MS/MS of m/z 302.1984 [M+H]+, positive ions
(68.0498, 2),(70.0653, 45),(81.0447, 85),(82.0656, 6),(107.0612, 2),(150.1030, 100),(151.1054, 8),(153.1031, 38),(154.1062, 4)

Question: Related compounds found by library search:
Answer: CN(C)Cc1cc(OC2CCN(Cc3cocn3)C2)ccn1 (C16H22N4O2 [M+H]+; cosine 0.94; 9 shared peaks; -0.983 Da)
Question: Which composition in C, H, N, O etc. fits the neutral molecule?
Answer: C16H23N5O
Question: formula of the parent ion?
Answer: C16H24N5O+
Question: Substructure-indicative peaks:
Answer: 70.0653 = pyrrolinium (proline/pyrrolidine immonium)
Question: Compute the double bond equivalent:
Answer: 8
Question: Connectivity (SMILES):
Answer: C1CC(Oc2ccnc(CN(C)C)c2)CN1Cc1c[nH]cn1
Question: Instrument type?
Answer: Bruker timsTOF Pro 2
Question: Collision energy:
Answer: 40 eV
Question: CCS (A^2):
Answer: 166.1
